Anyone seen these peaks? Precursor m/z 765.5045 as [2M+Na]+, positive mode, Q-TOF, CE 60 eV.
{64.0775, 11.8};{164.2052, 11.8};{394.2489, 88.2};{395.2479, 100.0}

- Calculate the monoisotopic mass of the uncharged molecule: 371.2573
- Predicted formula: C22H33N3O2
- What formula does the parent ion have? C44H66N6NaO4+
